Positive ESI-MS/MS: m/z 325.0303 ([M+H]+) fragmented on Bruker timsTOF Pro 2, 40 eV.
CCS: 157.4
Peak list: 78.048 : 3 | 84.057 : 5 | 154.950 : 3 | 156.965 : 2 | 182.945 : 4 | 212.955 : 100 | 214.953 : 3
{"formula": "C12H13BrN4O2", "fragments": "212.955 C8H6BrO2+; 182.945 C7H4BrO+; 84.057 C3H6N3+; 78.048 C6H6+", "smiles": "Cn1cnnc1CNCc1cc(Br)c2c(c1)OCO2"}
